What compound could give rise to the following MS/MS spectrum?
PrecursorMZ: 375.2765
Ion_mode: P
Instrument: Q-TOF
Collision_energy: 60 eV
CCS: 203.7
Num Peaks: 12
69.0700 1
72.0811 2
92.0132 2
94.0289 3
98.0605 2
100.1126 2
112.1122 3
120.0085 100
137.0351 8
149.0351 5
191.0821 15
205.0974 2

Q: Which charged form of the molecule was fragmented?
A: [M+H]+
Q: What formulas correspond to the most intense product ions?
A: 191.0821 C10H11N2O2+; 137.0351 C6H5N2O2+; 120.0085 C6H2NO2+
Q: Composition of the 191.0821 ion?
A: C10H11N2O2+
Q: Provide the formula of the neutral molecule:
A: C21H34N4O2
Q: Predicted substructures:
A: amide, tertiary amine, piperidine, pyrrolidine
Q: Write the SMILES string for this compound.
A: CC1CCN(C(CNC(=O)c2c[nH]c(C(=O)N3CCCC3)c2)C(C)C)CC1
